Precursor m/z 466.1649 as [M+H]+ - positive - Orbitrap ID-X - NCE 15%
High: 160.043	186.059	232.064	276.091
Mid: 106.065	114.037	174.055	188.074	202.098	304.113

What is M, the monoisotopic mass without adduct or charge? 465.1570
Assign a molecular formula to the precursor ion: C21H28N3O7S+
What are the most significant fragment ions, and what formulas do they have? 276.091 C11H18NO5S+; 232.064 C9H14NO4S+; 202.098 C11H12N3O+; 188.074 C8H14NO2S+; 186.059 C8H12NO2S+; 160.043 C6H10NO2S+; 114.037 C5H8NS+; 106.065 C7H8N+
Propose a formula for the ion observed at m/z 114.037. C5H8NS+
m/z 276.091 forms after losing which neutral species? C10H10N2O2
Formula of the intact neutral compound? C21H27N3O7S
Calculate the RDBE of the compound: 10
Which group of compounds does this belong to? Organoheterocyclic compounds > Lactams > Beta lactams
Which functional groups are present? ester, amide, lactam, primary amine, thioether, benzene ring
Proposed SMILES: CCOC(=O)OC(C)OC(=O)C1N2C(=O)C(NC(=O)C(N)c3ccccc3)C2SC1(C)C
So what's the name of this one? bacampicillin
